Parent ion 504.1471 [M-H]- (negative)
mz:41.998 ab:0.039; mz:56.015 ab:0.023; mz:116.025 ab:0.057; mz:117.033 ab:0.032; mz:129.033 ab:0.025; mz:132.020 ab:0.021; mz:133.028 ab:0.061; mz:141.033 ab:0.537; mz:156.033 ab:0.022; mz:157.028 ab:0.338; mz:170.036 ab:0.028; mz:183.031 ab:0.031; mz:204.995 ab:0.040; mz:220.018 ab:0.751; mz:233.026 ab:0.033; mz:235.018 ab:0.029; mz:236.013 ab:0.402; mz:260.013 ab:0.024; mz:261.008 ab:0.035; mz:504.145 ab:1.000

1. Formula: C21H24FN7O5S
2. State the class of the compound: Benzene and substituted derivatives / Benzenesulfonyl compounds
3. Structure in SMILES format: c1c(S(C)(=O)=O)ccc(Nc2ncnc(N3CCC(c4nc(C(C)C)no4)CC3)c2[N+](=O)[O-])c1F
4. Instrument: Orbitrap ID-X, MSn scans merged into one pseudo-MS2
5. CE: stepped or merged NCE 20/40/45/60
